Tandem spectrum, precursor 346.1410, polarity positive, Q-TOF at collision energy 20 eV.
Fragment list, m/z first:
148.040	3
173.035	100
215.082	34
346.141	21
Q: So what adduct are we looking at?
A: [M+H]+
Q: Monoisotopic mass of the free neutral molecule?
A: 345.1325
Q: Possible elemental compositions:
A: C17H19N3O5 (+3.6 ppm), C20H24ClNS (+5.6 ppm), C20H21F2NS (-7.4 ppm); 61 CHNOPSFCl formulas within 10 ppm
Q: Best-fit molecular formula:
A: C17H19N3O5
Q: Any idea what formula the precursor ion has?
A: C17H20N3O5+
Q: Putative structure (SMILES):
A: CC(C)c1noc(-c2ccccc2C(=O)N2CCOC(C(=O)O)C2)n1
Q: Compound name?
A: 4-{2-[3-(propan-2-yl)-1,2,4-oxadiazol-5-yl]benzoyl}morpholine-2-carboxylic acid
